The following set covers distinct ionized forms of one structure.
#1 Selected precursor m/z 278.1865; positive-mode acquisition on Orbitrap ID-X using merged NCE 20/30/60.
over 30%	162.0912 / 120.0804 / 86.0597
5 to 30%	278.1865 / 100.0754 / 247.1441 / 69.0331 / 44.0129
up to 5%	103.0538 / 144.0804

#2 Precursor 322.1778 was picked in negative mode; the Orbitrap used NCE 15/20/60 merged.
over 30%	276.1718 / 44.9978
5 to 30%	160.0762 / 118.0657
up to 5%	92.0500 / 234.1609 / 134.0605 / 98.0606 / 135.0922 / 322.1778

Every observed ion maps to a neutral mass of 277.1792 from 278.1865 as [M+H]+; 277.1796 from 322.1778 as [M+HCOO]-.
Formula: C15H23N3O2
Fragments: from the [M+HCOO]- precursor, 276.1718 C15H22N3O2-; 160.0762 C10H10NO-; 118.0657 C8H8N-; 92.0500 C6H6N-
Smiles: c1cc(NC(C)=O)cc(C(C)NC(=O)CCCNC)c1
